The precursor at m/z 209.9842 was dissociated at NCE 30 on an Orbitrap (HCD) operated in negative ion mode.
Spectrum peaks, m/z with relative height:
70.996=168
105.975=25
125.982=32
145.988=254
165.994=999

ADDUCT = [M-H]-
NEUTRAL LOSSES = CO2 (carbon dioxide) to 165.994
FORMULA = C6H4F3NO2S
SMILES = O=C(O)Cc1nc(C(F)(F)F)cs1
